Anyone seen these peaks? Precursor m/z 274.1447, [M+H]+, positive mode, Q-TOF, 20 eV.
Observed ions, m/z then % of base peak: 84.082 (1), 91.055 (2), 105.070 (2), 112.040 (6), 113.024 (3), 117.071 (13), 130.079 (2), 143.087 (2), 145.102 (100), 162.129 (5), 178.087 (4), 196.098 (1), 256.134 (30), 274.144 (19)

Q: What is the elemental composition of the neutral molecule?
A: C16H19NO3
Q: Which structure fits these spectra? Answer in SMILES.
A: CC1(c2ccccc2)CC(NC(=O)C2CC2C(=O)O)C1
